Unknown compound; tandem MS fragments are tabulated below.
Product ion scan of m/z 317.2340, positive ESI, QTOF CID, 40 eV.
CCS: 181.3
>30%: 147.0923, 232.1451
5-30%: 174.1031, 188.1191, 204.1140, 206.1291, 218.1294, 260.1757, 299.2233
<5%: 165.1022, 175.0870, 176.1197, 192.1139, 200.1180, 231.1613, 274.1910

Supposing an [M+H]+ ion, M works out to 317.2340 - 1.0073 = 316.2267 Da.
10 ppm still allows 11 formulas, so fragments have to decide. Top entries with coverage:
C18H28N4O +1.3 ppm, 100%
C8H26F2N10O +2.6 ppm, 60%
C16H33N2O2P -3.9 ppm, 62%
The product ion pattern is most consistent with C18H28N4O (mass error +1.3 ppm, RDBE 7).
With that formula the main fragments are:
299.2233 C18H27N4+, loss of water (H2O)
260.1757 C15H22N3O+, loss of C3H7N
232.1451 C13H18N3O+, loss of C5H11N
218.1294 C12H16N3O+, loss of C6H13N
206.1291 C11H16N3O+, loss of C7H13N
204.1140 C11H14N3O+, loss of C7H15N
188.1191 C11H14N3+, loss of C7H15NO
174.1031 C10H12N3+, loss of C8H17NO
147.0923 C9H11N2+, loss of C9H18N2O
Assign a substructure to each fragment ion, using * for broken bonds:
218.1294 *CCN(*)C(=O)c1cc(N2CCCC2)ccn1
147.0923 *c1cc(N2CCCC2)ccn1
Compound: 4-methyl-2-(propan-2-yl)-1-[4-(pyrrolidin-1-yl)pyridine-2-carbonyl]piperazine. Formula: C18H28N4O. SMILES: CC(C)C1CN(C)CCN1C(=O)c1cc(N2CCCC2)ccn1.
Heads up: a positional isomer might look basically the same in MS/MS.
